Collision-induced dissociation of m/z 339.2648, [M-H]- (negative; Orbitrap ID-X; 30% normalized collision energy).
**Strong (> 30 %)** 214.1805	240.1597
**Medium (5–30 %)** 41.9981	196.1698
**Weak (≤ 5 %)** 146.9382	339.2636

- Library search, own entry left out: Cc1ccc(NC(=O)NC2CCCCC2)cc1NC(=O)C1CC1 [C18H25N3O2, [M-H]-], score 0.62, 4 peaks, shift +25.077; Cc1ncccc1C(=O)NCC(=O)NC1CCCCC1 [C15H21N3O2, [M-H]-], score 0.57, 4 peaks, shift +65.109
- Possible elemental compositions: C19H36N2O3 (-1.5 ppm), C12H33FN8O2 (+3.0 ppm)
- Formula: C19H36N2O3
- Double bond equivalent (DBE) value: 3
- Identify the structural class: Fatty acids and conjugates
- Any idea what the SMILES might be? O=C(O)CCCCCCCCCCCNC(=O)NC1CCCCC1
- Identify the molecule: CUDA
